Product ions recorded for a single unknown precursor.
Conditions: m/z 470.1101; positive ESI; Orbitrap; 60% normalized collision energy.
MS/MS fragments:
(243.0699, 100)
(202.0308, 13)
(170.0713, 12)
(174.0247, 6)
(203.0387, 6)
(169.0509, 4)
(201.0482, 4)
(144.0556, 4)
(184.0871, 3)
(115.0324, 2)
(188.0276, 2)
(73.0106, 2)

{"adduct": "[M+H]+", "formula": "C25H19N5OS2", "smiles": "CCC(Sc1nnc2c(n1)[nH]c1ccccc12)C(=O)N1c2ccccc2Sc2ccccc21", "name": "inauhzin"}
